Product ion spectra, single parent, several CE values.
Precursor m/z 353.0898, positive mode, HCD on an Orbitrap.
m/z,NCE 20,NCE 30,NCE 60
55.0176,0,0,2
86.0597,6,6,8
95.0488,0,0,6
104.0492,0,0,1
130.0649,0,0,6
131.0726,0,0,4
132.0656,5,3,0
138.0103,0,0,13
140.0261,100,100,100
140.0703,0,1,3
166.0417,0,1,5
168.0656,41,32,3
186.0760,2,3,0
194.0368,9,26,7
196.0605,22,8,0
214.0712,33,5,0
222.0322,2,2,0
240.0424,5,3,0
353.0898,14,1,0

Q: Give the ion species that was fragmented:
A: [M+H]+
Q: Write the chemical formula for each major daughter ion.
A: 214.0712 C9H12NO5+; 196.0605 C9H10NO4+; 194.0368 C10H9ClNO+; 168.0656 C8H10NO3+; 140.0261 C7H7ClN+; 138.0103 C7H5ClN+
Q: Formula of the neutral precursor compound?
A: C16H17ClN2O5
Q: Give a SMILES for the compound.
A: O=C(NC1(C(=O)O)CCOC1)C1CC(=O)N(c2ccccc2Cl)C1
